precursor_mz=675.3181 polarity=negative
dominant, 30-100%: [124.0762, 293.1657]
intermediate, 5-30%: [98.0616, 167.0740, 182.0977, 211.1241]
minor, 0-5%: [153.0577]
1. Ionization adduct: [2M-H]-
2. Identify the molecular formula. C20H22N2O3
3. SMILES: O=C(O)C1(C(=O)N2CCC(c3ccnc4ccccc34)CC2)CCC1
4. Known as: 1-[4-(quinolin-4-yl)piperidine-1-carbonyl]cyclobutane-1-carboxylic acid
5. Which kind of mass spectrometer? Bruker timsTOF Pro 2
6. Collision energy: 60 eV
7. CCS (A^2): 254.8
